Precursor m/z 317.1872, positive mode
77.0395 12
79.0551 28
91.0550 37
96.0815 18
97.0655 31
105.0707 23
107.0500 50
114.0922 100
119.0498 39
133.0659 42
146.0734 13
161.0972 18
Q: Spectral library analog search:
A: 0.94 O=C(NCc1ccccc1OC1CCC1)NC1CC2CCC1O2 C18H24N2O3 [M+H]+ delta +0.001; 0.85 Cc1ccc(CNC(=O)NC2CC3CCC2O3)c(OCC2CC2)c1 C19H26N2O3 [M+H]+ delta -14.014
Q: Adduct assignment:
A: [M+H]+
Q: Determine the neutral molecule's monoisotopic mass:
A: 316.1787
Q: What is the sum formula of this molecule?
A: C18H24N2O3
Q: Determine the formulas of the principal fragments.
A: 133.0659 C9H9O+; 119.0498 C8H7O+; 114.0922 C6H12NO+; 107.0500 C7H7O+; 105.0707 C8H9+; 97.0655 C6H9O+; 91.0550 C7H7+; 79.0551 C6H7+
Q: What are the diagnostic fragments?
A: 91.0550 = benzyl/tropylium; 77.0395 = phenyl
Q: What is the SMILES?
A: O=C(NCc1ccccc1OCC1CC1)NC1CC2CCC1O2
Q: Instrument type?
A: Bruker timsTOF Pro 2
Q: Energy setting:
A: 40 eV
